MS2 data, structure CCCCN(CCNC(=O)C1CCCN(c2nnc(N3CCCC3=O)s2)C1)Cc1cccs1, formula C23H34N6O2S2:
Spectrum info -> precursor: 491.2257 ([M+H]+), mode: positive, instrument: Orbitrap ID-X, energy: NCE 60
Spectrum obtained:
53.0386 3
97.0107 100
138.0916 4
251.0973 8
277.0767 4
279.0924 21
